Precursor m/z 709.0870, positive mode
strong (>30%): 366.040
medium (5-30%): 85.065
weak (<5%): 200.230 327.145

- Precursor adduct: [2M+Na]+
- Based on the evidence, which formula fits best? C12H13F4NO4S
- MS2 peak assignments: 85.065 C5H9O+
- What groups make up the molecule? sulfonamide, benzene ring, trifluoromethyl, aryl fluoride
- Deduced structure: CC1(NS(=O)(=O)c2c(F)cccc2OC(F)(F)F)CCOC1
- Name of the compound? 2-fluoro-N-(3-methyloxolan-3-yl)-6-(trifluoromethoxy)benzene-1-sulfonamide
- Instrument: Bruker timsTOF Pro 2
- CE: 40 eV
- Collision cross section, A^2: 230.9
